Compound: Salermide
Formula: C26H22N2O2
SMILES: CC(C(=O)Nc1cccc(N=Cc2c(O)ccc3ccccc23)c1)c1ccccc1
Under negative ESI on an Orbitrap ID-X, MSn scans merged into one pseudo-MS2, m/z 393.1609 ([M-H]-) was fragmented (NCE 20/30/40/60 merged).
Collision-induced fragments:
MAJOR (over 30%): 393.1591 / 261.1023
MODERATE (5 to 30%): 143.0501 / 168.0453
MINOR (up to 5%): 287.0816 / 170.0610 / 243.0920 / 133.0397
